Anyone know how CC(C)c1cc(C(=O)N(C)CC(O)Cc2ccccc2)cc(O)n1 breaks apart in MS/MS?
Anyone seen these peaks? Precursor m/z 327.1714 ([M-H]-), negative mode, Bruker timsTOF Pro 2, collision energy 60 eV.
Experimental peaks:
217.097|19 "C12H13N2O2-";207.115|13;202.074|91 "C11H10N2O2-";187.051|54 "C10H7N2O2-";160.029|20;149.084|15 "C9H11NO-";136.075|51 "C8H10NO-";108.082|100 "C7H10N-"
